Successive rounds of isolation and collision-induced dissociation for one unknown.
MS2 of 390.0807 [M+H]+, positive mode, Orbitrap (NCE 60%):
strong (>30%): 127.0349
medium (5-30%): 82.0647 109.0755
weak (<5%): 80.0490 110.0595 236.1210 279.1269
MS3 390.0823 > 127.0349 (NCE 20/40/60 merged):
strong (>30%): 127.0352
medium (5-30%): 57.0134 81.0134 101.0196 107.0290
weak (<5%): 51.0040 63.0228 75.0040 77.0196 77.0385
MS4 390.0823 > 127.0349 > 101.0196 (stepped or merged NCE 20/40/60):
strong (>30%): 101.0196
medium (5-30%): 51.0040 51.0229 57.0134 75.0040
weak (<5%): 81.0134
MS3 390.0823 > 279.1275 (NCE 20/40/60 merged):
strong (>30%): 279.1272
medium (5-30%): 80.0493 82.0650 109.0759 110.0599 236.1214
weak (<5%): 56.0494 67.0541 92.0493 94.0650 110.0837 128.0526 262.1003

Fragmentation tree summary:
C19H15ClF2N3O2+ -(C12H10ClN3O2)-> C7H5F2+ -(C2H2)-> C5H3F2+
Question: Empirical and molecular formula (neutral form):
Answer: C19H14ClF2N3O2
Question: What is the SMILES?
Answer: O=C1CC(c2nc(-c3ccccc3Cl)no2)CN1Cc1ccc(F)cc1F
